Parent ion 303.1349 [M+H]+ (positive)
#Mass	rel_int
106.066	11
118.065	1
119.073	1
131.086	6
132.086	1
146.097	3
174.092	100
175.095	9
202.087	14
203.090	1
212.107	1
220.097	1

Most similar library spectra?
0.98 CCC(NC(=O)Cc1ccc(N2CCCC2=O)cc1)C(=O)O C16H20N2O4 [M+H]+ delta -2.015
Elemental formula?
C16H18N2O4
IHD?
9
SMILES:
O=C(Cc1ccc(N2CCCC2=O)cc1)NC1(C(=O)O)CC1
MS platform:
Bruker timsTOF Pro 2
Which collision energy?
40 eV
CCS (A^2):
165.2
